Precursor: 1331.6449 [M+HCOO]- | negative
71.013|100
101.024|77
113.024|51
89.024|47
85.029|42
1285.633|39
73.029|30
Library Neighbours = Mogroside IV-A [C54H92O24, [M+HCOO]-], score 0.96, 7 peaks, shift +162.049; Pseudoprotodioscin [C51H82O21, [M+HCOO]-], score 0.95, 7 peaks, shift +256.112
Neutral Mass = 1286.6507
Formula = C60H102O29
Diagnostic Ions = 113.024 = hexuronic-acid or hexose ring fragment
Rdbe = 10
Class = Steroidal glycosides
Name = Mogroside V
Smiles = OC1C(CO)OC(OC2C(OC(CCC(C)C3CCC4(C)C5CC=C6C(CCC(OC7OC(COC8OC(CO)C(O)C(O)C8O)C(O)C(O)C7O)C6(C)C)C5(C)C(O)CC34C)C(C)(C)O)OC(COC3OC(CO)C(O)C(O)C3O)C(O)C2O)C(O)C1O
Main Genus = Siraitia
Instrument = Orbitrap ID-X
Collision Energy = NCE 15/20/60 merged
